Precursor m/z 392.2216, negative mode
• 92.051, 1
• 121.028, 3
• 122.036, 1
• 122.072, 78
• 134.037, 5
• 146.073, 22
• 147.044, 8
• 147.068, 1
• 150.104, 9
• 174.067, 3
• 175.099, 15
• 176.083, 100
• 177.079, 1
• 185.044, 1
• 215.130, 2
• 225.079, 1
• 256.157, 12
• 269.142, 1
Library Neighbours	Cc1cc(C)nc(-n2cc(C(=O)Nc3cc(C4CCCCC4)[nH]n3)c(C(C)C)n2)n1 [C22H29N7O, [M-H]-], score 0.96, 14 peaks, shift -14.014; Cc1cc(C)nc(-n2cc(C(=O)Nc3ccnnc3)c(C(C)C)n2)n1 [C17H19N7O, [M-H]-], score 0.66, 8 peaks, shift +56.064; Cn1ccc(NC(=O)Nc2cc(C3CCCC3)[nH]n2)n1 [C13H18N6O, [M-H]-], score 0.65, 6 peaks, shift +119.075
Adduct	[M-H]-
Candidate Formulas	C18H28FN7O2 (+0.1 ppm), C15H32ClF4N5 (+1.6 ppm), C21H27N7O (+3.0 ppm), C14H32N7O4P (+9.0 ppm); 45 CHNOPSFCl formulas within 10 ppm
Formula	C21H27N7O
Precursor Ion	C21H26N7O-
Fragments	256.157 C14H18N5-; 176.083 C9H10N3O-; 175.099 C9H11N4-; 150.104 C8H12N3-; 146.073 C8H8N3-; 134.037 C6H4N3O-; 122.072 C6H8N3-
Smiles	c1c(NC(=O)c2cn(-c3nc(C)cc(C)n3)nc2C(C)C)n[nH]c1C1CCCC1
Instrument	Bruker timsTOF Pro 2
Collision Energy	60 eV
Ccs	216.3
